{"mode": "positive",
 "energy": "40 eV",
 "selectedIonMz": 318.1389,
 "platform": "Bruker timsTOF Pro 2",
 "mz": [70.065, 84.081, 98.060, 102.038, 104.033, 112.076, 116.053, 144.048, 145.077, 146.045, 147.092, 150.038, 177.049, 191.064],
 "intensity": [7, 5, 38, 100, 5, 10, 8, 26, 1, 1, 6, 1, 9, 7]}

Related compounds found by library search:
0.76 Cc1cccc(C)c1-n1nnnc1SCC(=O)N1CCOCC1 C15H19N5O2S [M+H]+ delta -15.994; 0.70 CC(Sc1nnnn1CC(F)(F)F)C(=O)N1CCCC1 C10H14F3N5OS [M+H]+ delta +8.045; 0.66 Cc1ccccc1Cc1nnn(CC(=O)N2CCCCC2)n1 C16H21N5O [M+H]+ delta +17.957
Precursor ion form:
[M+H]+
What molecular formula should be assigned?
C15H19N5OS
Any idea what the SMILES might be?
Cc1ccc(-n2nnnc2SCC(=O)N2CCCC2)cc1C
